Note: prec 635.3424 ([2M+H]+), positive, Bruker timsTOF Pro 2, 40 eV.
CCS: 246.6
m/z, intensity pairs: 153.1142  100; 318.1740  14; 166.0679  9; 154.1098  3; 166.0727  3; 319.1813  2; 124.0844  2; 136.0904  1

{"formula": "C16H23N5S", "smiles": "CCc1nc2c(s1)C(NCc1nnc3n1CCCC3)CCC2", "name": "2-ethyl-N-({5H,6H,7H,8H-[1,2,4]triazolo[4,3-a]pyridin-3-yl}methyl)-4,5,6,7-tetrahydro-1,3-benzothiazol-7-amine"}
